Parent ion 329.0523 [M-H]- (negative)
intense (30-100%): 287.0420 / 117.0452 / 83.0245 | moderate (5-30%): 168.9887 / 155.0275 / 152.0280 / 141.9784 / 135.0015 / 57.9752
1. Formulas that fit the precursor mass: C10H15FO11 (-0.8 ppm), C9H16ClF5N2OS (+1.1 ppm), C15H8F6N2 (+1.2 ppm), C10H6F4N8O (-1.5 ppm), C15H14N4OS2 (-4.0 ppm); 49 CHNOPSFCl formulas within 5 ppm
2. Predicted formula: C15H14N4OS2
3. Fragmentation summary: 287.0420 C13H11N4S2-; 155.0275 C6H7N2OS-; 135.0015 C6H3N2S-
4. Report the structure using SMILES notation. CC(=O)Nc1nc(C)c(-c2csc(Nc3ccccc3)n2)s1
5. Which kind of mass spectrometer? Orbitrap ID-X
6. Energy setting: NCE 45
